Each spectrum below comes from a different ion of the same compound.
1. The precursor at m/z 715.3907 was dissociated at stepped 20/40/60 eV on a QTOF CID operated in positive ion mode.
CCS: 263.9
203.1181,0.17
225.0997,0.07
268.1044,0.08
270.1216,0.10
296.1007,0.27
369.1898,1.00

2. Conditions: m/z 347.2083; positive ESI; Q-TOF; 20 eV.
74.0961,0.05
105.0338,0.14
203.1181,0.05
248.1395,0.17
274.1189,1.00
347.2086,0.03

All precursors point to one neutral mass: 346.2007 from 715.3907 as [2M+Na]+, 346.2010 from 347.2083 as [M+H]+.
So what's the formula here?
C18H26N4O3
Which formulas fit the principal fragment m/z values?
from the [M+H]+ precursor, 274.1189 C14H16N3O3+; 248.1395 C13H18N3O2+; 203.1181 C12H15N2O+; 105.0338 C7H5O+; 74.0961 C4H12N+
Structure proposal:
C(=O)(CN1CCN(C(=O)c2ccccc2)CC1)NC(=O)NC(C)(C)C
Q: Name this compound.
1-[2-(4-benzoylpiperazin-1-yl)acetyl]-3-tert-butylurea
